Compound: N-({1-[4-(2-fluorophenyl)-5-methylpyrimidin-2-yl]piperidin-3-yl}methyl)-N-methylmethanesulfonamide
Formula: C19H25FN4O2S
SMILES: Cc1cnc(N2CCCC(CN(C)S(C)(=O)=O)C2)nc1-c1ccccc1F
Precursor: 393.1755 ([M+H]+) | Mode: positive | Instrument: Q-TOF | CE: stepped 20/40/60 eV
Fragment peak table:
strong (>30%): 230.1094 [C13H13FN3+] 393.1763 [C19H26FN4O2S+]
medium (5-30%): 110.0969 [C7H12N+] 216.0935 [C12H11FN3+] 242.1092 [C14H13FN3+] 256.1248 [C15H15FN3+] 268.1250 [C16H15FN3+] 270.1406 [C16H17FN3+] 284.1562 [C17H19FN3+]
weak (<5%): 187.0668 [C11H8FN2+] 188.0761 202.0835 204.0935 [C11H11FN3+] 228.0938 [C13H11FN3+] 254.1094 [C15H13FN3+] 282.1406 [C17H17FN3+] 283.1477
